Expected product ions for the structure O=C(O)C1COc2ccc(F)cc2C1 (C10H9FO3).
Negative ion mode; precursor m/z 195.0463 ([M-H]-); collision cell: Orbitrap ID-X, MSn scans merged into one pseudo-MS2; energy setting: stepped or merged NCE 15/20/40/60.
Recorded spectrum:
strong (>30%): 151.056 [C9H8FO-]
medium (5-30%): 124.033 [C7H5FO-] 135.025 [C8H4FO-]
weak (<5%): 103.055 [C8H7-] 125.041 [C7H6FO-] 149.041 [C9H6FO-] 195.046 [C10H8FO3-]
